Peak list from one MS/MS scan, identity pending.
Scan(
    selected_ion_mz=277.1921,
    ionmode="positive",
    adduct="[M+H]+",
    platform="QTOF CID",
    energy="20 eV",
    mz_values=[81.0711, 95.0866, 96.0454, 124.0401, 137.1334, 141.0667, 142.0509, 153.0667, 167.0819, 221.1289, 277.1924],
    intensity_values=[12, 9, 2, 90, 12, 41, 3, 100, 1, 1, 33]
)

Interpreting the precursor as [M+H]+ gives M = 277.1921 - 1.0073, i.e. 276.1848 Da.
My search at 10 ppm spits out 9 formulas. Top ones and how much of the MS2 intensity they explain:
C13H25FN2O3 -0.4 ppm, 4%
C14H29O3P -2.2 ppm, 4%
C16H24N2O2 +3.8 ppm, 91%
C11H25ClN6 +6.9 ppm, 5%
C11H22F2N6 -9.3 ppm, 4%
A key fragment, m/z 96.0454, matches C5H6NO+ derived from C16H24N2O2 and has no counterpart in C11H25ClN6.
Consensus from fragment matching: C16H24N2O2 (+3.8 ppm error, RDBE 6).
Breaking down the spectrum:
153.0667 C7H9N2O2+, loss of C9H16
141.0667 C6H9N2O2+, loss of C10H16
137.1334 C10H17+, loss of C6H8N2O2
124.0401 C6H6NO2+, loss of C10H19N
95.0866 C7H11+, loss of C9H14N2O2
81.0711 C6H9+, loss of C10H16N2O2
Structural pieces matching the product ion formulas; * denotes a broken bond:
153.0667 *CN(*)C(=O)c1coc(CC)n1
141.0667 *N(*)C(=O)c1coc(CC)n1
137.1334 *CC1(C(*)C(C)C)CCCC1
124.0401 *C(=O)c1coc(CC)n1
Conclusion: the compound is CCc1nc(C(=O)N2CC3(CCCC3)C2C(C)C)co1, formula C16H24N2O2.
